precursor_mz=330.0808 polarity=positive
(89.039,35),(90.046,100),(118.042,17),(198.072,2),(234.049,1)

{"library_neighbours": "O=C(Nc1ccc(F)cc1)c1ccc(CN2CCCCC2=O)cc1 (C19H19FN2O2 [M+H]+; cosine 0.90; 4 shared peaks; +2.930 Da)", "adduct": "[M+H]+", "neutral_mass": "329.0731", "formula": "C17H13ClFN3O", "precursor_ion": "C17H14ClFN3O+", "smiles": "O=C(Nc1ccc(Cl)cc1F)c1ccc(Cn2cccn2)cc1", "instrument": "Bruker timsTOF Pro 2", "collision_energy": "60 eV", "ccs": "185.8"}
